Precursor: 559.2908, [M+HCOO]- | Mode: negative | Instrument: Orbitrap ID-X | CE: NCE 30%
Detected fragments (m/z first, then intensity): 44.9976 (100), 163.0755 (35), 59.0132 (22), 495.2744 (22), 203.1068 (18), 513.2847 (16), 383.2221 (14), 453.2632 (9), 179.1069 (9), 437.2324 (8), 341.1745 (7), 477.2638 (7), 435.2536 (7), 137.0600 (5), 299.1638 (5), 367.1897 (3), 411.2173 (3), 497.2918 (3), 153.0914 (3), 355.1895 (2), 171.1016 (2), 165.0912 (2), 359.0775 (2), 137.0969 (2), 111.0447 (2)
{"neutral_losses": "CH2O2 (formic acid from the adduct) to 513.2847", "formula": "C30H42O7", "np_class": "Terpenoids; Triterpenoids", "smiles": "CC(C)(O)C=CC(=O)C(C)(O)C1C(O)CC2(C)C3CC=C4C(C=C(O)C(=O)C4(C)C)C3(C)C(=O)CC12C", "name": "Cucurbitacin I"}
